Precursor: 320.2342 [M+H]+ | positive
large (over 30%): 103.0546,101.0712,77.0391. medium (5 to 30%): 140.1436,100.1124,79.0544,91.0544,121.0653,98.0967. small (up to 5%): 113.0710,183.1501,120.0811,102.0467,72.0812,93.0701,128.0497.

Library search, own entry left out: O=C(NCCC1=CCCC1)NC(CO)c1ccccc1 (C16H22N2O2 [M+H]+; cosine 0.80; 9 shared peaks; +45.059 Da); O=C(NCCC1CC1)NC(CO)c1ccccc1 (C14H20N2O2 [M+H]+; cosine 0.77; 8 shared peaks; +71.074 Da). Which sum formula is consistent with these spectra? C18H29N3O2. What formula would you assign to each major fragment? 140.1436 C9H18N+, 103.0546 C8H7+, 101.0712 C4H9N2O+, 100.1124 C6H14N+, 77.0391 C6H5+. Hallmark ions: 91.0544 = benzyl/tropylium, 77.0391 = phenyl. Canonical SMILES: CC1CCN(C(C)CNC(=O)NC(CO)c2ccccc2)CC1. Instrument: Bruker timsTOF Pro 2. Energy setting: 60 eV. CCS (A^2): 179.7.
